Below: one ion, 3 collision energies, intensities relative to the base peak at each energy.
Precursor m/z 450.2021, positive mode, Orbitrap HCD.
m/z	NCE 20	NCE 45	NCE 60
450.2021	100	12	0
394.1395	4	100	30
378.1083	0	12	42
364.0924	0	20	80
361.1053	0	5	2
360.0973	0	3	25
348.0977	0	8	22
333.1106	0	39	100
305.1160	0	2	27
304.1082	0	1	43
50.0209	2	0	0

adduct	[M+H]+
formula	C25H27N3O5
smiles	CCCCn1c(-c2cc(OC)c(OC)c(OC)c2)nc2c(c(=O)c3ccccc3n2C)c1=O
